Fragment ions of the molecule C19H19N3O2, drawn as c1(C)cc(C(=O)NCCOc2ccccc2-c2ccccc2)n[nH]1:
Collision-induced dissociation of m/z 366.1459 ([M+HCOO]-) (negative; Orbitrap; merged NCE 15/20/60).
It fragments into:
strong (>30%): 169.0653 [C12H9O-]
medium (5-30%): 44.9978 150.0668 [C7H8N3O-] 320.1400 [C19H18N3O2-]
